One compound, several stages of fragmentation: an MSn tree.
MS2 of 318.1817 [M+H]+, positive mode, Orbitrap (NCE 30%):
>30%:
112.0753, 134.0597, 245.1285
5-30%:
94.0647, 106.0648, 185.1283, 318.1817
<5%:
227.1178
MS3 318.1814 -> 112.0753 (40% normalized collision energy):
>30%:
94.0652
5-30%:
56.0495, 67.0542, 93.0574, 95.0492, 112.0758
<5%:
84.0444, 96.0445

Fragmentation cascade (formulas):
C17H24N3O3+ -(C11H14N2O2)-> C6H10NO+
1. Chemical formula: C17H23N3O3
2. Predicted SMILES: CN(C)C(=O)C1CC2OCCC2N1C(=O)CCc1cccnc1
